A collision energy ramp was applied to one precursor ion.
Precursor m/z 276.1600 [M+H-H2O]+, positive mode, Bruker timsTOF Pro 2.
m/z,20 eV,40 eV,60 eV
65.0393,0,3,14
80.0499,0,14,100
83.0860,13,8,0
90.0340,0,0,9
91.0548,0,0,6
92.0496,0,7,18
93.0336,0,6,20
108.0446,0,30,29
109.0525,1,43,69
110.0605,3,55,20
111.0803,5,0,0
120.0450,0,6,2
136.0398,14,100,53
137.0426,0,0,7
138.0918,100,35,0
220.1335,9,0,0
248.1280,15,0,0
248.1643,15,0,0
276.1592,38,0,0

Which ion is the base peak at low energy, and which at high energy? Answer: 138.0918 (C8H12NO+) and 80.0499 (C5H6N+), respectively.
FORMULA: C16H23NO4
SMILES: CCOc1ccccc1NC(=O)CC(CC)(CC)C(=O)O
